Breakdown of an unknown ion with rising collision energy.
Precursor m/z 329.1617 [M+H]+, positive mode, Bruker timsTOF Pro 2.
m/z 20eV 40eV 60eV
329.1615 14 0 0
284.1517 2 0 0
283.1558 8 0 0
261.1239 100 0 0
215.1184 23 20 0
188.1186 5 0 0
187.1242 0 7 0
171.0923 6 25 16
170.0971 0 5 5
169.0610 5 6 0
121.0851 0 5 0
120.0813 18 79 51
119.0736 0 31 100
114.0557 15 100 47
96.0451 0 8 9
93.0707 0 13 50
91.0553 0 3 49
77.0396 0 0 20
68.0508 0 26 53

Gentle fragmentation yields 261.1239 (C14H17N2O3+) as the main ion, while stronger fragmentation makes 119.0736 (C8H9N+) the main ion.
- Which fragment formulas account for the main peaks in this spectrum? 261.1239 C14H17N2O3+; 215.1184 C13H15N2O+; 171.0923 C11H11N2+; 120.0813 C8H10N+; 119.0736 C8H9N+; 114.0557 C5H8NO2+; 93.0707 C7H9+; 91.0553 C7H7+
- Which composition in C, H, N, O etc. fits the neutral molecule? C17H20N4O3
- Candidate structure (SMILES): C1CC(C(=O)NCc2ccc(Cn3cccn3)cc2)NC1C(=O)O
